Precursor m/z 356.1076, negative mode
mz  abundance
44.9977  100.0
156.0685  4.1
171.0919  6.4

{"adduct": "[M+HCOO]-", "candidate_formulas": "C17H17N3OS (+0.5 ppm), C15H19FNO3P (+2.4 ppm), C9H21N5O3S2 (+2.6 ppm), C14H15F2N3O3 (+4.0 ppm), C11H20Cl2FN5 (+4.6 ppm); 19 CHNOPSFCl formulas within 5 ppm", "formula": "C17H17N3OS", "smiles": "Cn1nccc1-c1ccc(CCNC(=O)c2ccsc2)cc1", "name": "N-{2-[4-(1-methyl-1H-pyrazol-5-yl)phenyl]ethyl}thiophene-3-carboxamide", "instrument": "Orbitrap ID-X", "collision_energy": "60% (normalized)"}
